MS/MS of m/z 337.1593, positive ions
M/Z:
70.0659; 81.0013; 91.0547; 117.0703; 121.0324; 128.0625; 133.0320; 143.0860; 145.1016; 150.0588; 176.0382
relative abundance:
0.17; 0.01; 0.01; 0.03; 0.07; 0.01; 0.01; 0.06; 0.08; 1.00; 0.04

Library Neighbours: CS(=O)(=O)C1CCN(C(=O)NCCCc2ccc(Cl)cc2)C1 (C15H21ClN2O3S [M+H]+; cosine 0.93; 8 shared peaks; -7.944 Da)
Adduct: [M+H]+
Formula: C17H24N2O3S
Fragments: 150.0588 C5H12NO2S+; 145.1016 C11H13+; 70.0659 C4H8N+
Smiles: CC1(CNC(=O)N2CCC(S(C)(=O)=O)C2)Cc2ccccc2C1
Name: 3-methanesulfonyl-N-[(2-methyl-2,3-dihydro-1H-inden-2-yl)methyl]pyrrolidine-1-carboxamide
Instrument: Bruker timsTOF Pro 2
Collision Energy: 40 eV
Ccs: 173.9
